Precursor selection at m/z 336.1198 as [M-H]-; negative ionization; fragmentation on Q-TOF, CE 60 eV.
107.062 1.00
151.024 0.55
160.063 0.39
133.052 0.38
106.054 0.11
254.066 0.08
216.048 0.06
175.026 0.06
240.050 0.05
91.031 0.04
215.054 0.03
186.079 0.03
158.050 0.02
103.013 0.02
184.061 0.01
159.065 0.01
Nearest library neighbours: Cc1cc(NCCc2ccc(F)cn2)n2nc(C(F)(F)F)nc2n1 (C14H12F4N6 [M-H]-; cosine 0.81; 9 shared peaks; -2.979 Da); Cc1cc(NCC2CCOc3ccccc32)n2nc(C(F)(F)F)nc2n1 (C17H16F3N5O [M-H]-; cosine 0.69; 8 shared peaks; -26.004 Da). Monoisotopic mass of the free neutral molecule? 337.1263. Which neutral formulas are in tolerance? C14H14F3N7 (+2.4 ppm), C15H22ClF2NO3 (+4.3 ppm), C9H23ClF2N5O2P (+7.4 ppm); 58 CHNOPSFCl formulas within 10 ppm. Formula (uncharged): C14H14F3N7. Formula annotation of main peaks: 254.066 C10H7F3N5-, 240.050 C9H5F3N5-, 216.048 C7H5F3N5-, 215.054 C8H6F3N4-, 160.063 C7H6N5-, 133.052 C6H5N4-, 107.062 C6H7N2-, 91.031 C5H3N2-. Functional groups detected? pyrrolidine; imidazole; pyrimidine; trifluoromethyl. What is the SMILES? Cc1cc(N2CCC(c3ncc[nH]3)C2)n2nc(C(F)(F)F)nc2n1. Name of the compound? 2-{1-[5-methyl-2-(trifluoromethyl)-[1,2,4]triazolo[1,5-a]pyrimidin-7-yl]pyrrolidin-3-yl}-1H-imidazole.
